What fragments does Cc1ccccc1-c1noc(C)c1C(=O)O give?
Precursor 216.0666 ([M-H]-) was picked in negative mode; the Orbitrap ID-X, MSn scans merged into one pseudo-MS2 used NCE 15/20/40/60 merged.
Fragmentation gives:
```
130.066/100 C9H8N-
129.058/25 C9H7N-
172.076/8 C11H10NO-
216.066/4 C12H10NO3-
115.043/2
```
